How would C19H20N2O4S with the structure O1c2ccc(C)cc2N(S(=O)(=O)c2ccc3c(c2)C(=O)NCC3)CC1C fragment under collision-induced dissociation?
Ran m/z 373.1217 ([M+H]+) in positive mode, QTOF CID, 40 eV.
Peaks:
162.0923 100
134.0605 84
147.0689 34
134.0971 18
135.0808 9
121.0656 8
107.0497 8
145.0656 7
117.0702 6
146.0606 5
77.0387 5
212.0390 3
91.0543 3
107.0859 3
CCS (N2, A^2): 180.1
